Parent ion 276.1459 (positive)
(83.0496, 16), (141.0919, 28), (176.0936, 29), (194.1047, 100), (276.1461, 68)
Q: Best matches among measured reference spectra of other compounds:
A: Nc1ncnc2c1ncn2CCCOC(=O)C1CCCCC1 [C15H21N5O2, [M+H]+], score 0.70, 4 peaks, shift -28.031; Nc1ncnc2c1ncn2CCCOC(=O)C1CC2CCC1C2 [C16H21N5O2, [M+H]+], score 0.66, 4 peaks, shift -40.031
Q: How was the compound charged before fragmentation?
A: [M+H]+
Q: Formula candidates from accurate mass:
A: C13H17N5O2 (+1.4 ppm), C11H22N3O3P (-4.6 ppm), C12H21NO6 (+6.3 ppm), C7H19F2N5O4 (-6.9 ppm); 11 CHNOPSFCl formulas within 10 ppm
Q: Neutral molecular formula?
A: C13H17N5O2
Q: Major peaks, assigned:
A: 194.1047 C8H12N5O+; 176.0936 C8H10N5+; 141.0919 C8H13O2+
Q: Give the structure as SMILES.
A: CC1CC1C(=O)OCCCn1cnc2c(N)ncnc21
Q: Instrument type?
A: Bruker timsTOF Pro 2
Q: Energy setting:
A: 20 eV
Q: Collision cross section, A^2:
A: 166.1
